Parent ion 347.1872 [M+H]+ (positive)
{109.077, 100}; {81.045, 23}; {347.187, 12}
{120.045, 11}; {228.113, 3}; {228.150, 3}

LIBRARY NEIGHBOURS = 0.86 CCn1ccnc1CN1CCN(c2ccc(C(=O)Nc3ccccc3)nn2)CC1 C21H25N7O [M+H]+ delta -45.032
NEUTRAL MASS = 346.1794
FORMULA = C21H22N4O
FRAGMENTS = 120.045 C7H6NO+, 109.077 C6H9N2+, 81.045 C4H5N2+
SMILES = CCn1ccnc1CNc1ccc(C(=O)N2CCc3ccccc32)cc1
NAME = 4-(2,3-dihydro-1H-indole-1-carbonyl)-N-[(1-ethyl-1H-imidazol-2-yl)methyl]aniline
INSTRUMENT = Bruker timsTOF Pro 2
COLLISION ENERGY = 20/40/60 eV combined
CCS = 196.4
